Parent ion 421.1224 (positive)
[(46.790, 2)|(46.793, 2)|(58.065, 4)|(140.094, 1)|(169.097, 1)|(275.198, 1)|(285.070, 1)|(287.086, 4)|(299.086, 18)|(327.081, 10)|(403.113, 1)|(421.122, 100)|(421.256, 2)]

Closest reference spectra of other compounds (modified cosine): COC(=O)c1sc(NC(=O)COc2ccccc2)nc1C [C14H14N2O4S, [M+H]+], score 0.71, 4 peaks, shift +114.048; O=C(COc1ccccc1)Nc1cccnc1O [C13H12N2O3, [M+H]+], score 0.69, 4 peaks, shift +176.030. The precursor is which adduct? [M+H]+. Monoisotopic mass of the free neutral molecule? 420.1155. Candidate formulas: C13H29N2O7PS2 (-0.6 ppm), C20H21FN2O5S (-0.9 ppm), C16H17F5N6S (-1.0 ppm), C21H25O5PS (-2.2 ppm), C18H18ClF5N4 (+2.6 ppm); 119 CHNOPSFCl formulas within 5 ppm. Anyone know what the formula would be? C20H21FN2O5S. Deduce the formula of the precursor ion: C20H22FN2O5S+. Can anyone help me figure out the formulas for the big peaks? 327.081 C14H16FN2O4S+, 299.086 C13H16FN2O3S+, 287.086 C12H16FN2O3S+. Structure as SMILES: O=C(COc1ccccc1)N1CC2CN(S(=O)(=O)c3ccc(F)cc3)CC(C1)O2. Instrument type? Orbitrap ID-X. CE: NCE 20%.
